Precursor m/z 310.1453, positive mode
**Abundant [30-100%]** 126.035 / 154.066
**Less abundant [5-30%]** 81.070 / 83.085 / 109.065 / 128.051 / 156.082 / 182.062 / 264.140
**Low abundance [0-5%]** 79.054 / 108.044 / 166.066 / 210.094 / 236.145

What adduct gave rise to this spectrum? [M+H]+
Possible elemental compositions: C16H20FNO4 (+1.3 ppm), C19H19NO3 (+4.9 ppm), C14H25F2NS2 (-5.3 ppm), C14H28ClNS2 (+9.2 ppm), C12H16FN7O2 (+9.9 ppm); 31 CHNOPSFCl formulas within 10 ppm
Formula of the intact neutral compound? C16H20FNO4
Write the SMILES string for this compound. CCOc1ccc(NC(=O)C2CCCC(C(=O)O)C2)c(F)c1
MS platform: Bruker timsTOF Pro 2
Energy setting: 40 eV
Collision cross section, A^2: 174.2
